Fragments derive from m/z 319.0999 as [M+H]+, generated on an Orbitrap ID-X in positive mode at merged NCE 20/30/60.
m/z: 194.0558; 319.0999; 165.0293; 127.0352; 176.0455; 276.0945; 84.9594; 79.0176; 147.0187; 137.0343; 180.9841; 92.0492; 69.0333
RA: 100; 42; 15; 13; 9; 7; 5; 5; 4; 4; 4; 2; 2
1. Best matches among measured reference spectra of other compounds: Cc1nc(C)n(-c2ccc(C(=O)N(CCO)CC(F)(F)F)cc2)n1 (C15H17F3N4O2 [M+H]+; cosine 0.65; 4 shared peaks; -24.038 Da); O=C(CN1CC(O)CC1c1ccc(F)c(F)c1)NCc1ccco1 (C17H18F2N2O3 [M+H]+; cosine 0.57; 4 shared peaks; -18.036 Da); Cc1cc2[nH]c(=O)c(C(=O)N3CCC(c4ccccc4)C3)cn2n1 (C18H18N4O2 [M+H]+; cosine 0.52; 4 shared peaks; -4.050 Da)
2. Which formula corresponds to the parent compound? C15H12F2N4O2
3. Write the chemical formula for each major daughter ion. 176.0455 C8H6N3O2+, 147.0187 C7H3N2O2+, 127.0352 C7H5F2+
4. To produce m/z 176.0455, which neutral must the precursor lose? C7H7F2N
5. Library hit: N-[(2,5-DIFLUOROPHENYL)METHYL]-6-METHOXYIMIDAZO[1,2-B]PYRIDAZINE-2-CARBOXAMIDE
6. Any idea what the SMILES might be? COc1ccc2nc(C(=O)NCc3cc(F)ccc3F)cn2n1
